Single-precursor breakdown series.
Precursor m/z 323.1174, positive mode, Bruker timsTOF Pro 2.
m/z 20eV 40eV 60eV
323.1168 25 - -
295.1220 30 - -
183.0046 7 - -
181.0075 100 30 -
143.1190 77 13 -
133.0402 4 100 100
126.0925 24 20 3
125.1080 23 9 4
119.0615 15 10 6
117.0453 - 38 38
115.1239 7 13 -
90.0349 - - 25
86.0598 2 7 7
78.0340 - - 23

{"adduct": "[M+H]+", "fragments": "295.1220 C13H19N4O2S+, 181.0075 C7H5N2O2S+, 143.1190 C7H15N2O+, 126.0925 C7H12NO+, 125.1080 C7H13N2+, 119.0615 C7H7N2+, 117.0453 C7H5N2+, 115.1239 C6H15N2+", "formula": "C14H18N4O3S", "smiles": "n1cccc2c(S(=O)(=O)N3CCN(C)C(=O)C3(C)C)c[nH]c12"}
